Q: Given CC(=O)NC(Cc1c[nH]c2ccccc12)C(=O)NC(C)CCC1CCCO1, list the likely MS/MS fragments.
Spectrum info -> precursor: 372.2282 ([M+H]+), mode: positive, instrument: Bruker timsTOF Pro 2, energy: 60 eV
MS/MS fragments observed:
Strong [>30%]: [130.0657 [C9H8N+] 132.0812 [C9H10N+] 142.0656 [C10H8N+] 159.0921 [C10H11N2+]]
Medium [5-30%]: [71.0497 [C4H7O+] 109.1016 [C8H13+] 115.0549 [C9H7+] 117.0577 [C8H7N+] 158.0844 [C10H10N2+] 169.0764 [C11H9N2+] 170.0606 [C11H8NO+] 183.0923 [C12H11N2+]]
Weak [<5%]: [67.0550 [C5H7+] 81.0705 [C6H9+] 127.1127 [C8H15O+] 144.0811 [C10H10N+]]
